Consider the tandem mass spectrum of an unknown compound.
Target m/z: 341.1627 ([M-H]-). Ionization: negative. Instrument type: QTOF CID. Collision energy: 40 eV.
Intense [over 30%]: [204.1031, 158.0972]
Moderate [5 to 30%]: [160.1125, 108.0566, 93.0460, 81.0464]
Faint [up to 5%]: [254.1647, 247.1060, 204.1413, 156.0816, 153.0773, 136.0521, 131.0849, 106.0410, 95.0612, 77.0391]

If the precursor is [M-H]-, then M = 341.1627 + 1.0073 = 342.1700 Da.
For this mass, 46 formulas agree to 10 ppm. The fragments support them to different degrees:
C15H23FN4O4 -1.0 ppm, 100%
C18H22N4O3 +2.3 ppm, 100%
C12H23N8O2P +5.3 ppm, 100%
C15H26N4O3S -7.6 ppm, 100%
Fragment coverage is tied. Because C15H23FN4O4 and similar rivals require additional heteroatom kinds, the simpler C18H22N4O3 is chosen (+2.3 ppm; RDBE 10).
Annotated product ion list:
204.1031 C12H14NO2-, loss of C6H7N3O
160.1125 C11H14N-, loss of C7H7N3O3
158.0972 C11H12N-, loss of C7H9N3O3
108.0566 C5H6N3-, loss of C13H15NO3
93.0460 C5H5N2-, loss of C13H16N2O3
81.0464 C4H5N2-, loss of C14H16N2O3
Give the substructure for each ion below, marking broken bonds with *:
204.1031 *N1CCC(c2ccccc2C(=O)O)CC1
160.1125 *c1ccccc1C1CCN(*)CC1
158.0972 *c1ccccc1C1CCN(*)CC1
108.0566 *NCc1c[nH]nc1C
Hit: 2-(1-{[(3-methyl-1H-pyrazol-4-yl)methyl]carbamoyl}piperidin-4-yl)benzoic acid, C18H22N4O3, Cc1n[nH]cc1CNC(=O)N1CCC(c2ccccc2C(=O)O)CC1
